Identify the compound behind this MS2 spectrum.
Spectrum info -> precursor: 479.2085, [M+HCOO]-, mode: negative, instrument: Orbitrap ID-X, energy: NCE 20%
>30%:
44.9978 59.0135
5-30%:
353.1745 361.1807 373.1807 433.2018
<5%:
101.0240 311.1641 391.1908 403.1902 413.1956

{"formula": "C24H31FO6", "class": "Lipids and lipid-like molecules > Steroids and steroid derivatives > Pregnane steroids", "smiles": "FC12C(O)CC3(C)C(CC(C)C3(O)C(=O)COC(C)=O)C1CCC1=CC(=O)C=CC12C", "name": "Dexamethasone acetate"}
